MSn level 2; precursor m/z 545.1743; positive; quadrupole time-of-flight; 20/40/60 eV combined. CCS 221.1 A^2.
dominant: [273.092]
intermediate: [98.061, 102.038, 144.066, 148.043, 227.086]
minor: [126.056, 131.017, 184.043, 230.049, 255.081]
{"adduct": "[2M+H]+", "formula": "C11H16N2O4S", "fragments": "184.043 C8H10NO2S+; 148.043 C5H10NO2S+; 144.066 C6H10NO3+; 102.038 C4H8NS+; 98.061 C5H8NO+", "smiles": "CN1CC(C(=O)NC2(C(=O)O)CCSC2)CC1=O", "name": "3-(1-methyl-5-oxopyrrolidine-3-amido)thiolane-3-carboxylic acid"}
